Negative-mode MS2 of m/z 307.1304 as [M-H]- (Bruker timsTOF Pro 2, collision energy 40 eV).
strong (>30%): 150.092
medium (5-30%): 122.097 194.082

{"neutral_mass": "308.1372", "precursor_ion": "C15H19N2O5-", "fragments": "150.092 C9H12NO-, 122.097 C8H12N-", "formula": "C15H20N2O5", "rdbe": "7", "groups": "carboxylic acid, amide, pyridine, morpholine", "smiles": "CC(C)Cc1cc(C(=O)N2CCOCC2C(=O)O)cc(O)n1"}
